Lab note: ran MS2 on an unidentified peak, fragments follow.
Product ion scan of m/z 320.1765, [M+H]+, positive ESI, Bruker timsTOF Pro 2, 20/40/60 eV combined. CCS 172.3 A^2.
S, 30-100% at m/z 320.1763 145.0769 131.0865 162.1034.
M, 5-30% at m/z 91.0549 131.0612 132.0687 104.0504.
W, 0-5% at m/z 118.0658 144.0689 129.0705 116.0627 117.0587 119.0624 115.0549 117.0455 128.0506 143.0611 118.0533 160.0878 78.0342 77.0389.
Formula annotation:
C20H21N3O
In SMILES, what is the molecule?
O=C(NCCc1c[nH]c2ncccc12)C1CCCc2ccccc21
